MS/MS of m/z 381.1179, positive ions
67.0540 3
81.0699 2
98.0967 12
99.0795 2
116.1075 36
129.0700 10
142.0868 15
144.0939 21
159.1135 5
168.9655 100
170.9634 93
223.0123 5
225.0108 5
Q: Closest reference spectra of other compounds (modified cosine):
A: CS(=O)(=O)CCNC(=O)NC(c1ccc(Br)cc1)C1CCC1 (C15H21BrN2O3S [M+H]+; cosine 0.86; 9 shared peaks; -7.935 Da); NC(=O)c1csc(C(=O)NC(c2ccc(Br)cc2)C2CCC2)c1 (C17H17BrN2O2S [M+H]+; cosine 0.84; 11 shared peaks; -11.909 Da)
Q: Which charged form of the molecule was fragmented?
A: [M+H]+
Q: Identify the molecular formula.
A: C18H25BrN2O2
Q: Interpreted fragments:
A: 168.9655 C7H6Br+, 144.0939 C11H12+, 116.1075 C6H14NO+
Q: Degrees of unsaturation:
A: 7
Q: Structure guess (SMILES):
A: O=C(NC(c1ccc(Br)cc1)C1CCC1)N1CCC(CO)CC1
Q: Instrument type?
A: Bruker timsTOF Pro 2
Q: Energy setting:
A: 40 eV
Q: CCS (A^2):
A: 187.7
